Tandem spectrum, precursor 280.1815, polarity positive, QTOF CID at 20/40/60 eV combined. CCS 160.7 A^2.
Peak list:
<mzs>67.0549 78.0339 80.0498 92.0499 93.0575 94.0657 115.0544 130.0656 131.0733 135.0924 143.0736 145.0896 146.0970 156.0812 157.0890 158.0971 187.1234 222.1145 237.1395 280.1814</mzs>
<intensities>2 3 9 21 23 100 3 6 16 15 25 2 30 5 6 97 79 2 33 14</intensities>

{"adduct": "[M+H]+", "formula": "C18H21N3", "groups": "tertiary amine; benzene ring; pyridine; indole", "smiles": "Cc1ccc2[nH]c(CN(C)Cc3cccnc3)cc2c1C", "name": "[(4,5-dimethyl-1H-indol-2-yl)methyl](methyl)[(pyridin-3-yl)methyl]amine"}
